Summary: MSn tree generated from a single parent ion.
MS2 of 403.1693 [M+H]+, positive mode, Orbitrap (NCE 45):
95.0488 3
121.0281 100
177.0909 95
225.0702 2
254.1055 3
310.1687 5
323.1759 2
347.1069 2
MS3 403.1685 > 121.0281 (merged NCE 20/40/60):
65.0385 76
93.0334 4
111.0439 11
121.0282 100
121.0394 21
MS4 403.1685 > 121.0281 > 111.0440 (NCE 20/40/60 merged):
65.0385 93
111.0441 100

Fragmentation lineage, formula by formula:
C21H27N2O4S+ -(C14H22N2O2S)-> C7H5O2+
FORMULA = C21H26N2O4S
SMILES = CCCCOc1ccc(C(=O)Nc2ccc(N3CCCCS3(=O)=O)cc2)cc1
